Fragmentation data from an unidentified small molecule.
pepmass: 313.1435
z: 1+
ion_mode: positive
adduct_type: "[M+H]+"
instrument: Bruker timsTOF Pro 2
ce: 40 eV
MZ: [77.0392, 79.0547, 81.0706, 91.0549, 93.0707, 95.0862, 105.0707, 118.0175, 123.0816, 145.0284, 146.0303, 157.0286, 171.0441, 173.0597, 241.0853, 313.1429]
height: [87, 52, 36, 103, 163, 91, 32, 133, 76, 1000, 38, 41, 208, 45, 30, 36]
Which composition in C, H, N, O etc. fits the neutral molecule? C14H21ClN4O2. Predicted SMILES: CCOC1CC(Nc2ncnc(N)c2Cl)C12CCOCC2.
